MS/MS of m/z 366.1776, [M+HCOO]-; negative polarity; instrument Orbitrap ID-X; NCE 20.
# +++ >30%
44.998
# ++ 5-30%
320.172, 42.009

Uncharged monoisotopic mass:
321.1801
Which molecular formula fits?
C15H23N5O3
Main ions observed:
320.172 C15H22N5O3-
Which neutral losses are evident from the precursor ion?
CH2O2 (formic acid from the adduct) to 320.172
List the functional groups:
methoxy; benzene ring
Structure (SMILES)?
CCCCn1nnnc1NCc1ccc(OC)c(OC)c1OC
